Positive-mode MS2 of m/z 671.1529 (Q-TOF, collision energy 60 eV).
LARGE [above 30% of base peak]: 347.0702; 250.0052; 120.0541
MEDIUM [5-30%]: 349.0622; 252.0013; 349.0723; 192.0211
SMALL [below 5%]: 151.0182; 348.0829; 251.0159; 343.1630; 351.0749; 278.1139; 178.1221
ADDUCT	[2M+Na]+
FORMULA	C14H17ClN4OS
SMILES	Cc1cc(C)c(NC(=O)CSc2nnc(C)n2C)c(Cl)c1
